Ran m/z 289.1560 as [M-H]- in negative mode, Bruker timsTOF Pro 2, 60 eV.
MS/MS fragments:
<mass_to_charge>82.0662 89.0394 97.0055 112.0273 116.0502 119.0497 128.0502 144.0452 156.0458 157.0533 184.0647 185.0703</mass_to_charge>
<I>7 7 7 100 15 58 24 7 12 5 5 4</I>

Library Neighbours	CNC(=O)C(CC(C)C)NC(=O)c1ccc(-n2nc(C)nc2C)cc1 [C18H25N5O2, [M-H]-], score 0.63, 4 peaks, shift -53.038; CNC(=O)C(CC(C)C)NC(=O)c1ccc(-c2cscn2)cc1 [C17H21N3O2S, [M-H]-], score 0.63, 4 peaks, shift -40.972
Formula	C16H22N2O3
Smiles	CC(C)CC(NC(=O)c1ccc2c(c1)COC2)C(=O)NC
